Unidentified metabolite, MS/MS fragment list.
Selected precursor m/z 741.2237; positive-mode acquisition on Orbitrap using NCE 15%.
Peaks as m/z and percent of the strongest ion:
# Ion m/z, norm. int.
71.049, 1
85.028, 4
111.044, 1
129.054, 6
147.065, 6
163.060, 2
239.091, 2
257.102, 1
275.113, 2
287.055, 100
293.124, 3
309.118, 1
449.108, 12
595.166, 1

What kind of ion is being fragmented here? [M+H]+
Molecular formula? C33H40O19
Best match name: Clitorin
Structure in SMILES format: OC1C(C)OC(OC2C(Oc3c(-c4ccc(O)cc4)oc4cc(O)cc(O)c4c3=O)OC(COC3OC(C)C(O)C(O)C3O)C(O)C2O)C(O)C1O
Occurrence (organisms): Lysimachia nummularia, Lysimachia fortunei, among others
